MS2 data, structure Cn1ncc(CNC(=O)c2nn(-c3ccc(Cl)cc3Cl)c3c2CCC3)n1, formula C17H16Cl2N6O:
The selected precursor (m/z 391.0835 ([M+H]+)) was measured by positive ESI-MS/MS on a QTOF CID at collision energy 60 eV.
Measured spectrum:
+++, >30%: 184.980,279.010 [C13H9Cl2N2O+] | ++, 5-30%: 96.056 [C4H6N3+],222.983 [C10H5Cl2N2+],251.014 [C12H9Cl2N2+],144.961 [C6H3Cl2+],202.036,216.045,243.033 [C13H8ClN2O+],215.037 [C12H8ClN2+],171.972 | +, <5%: 181.076 [C12H9N2+],276.993 [C13H7Cl2N2O+],224.004,209.072 [C13H9N2O+],150.011
Collision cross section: 193.9
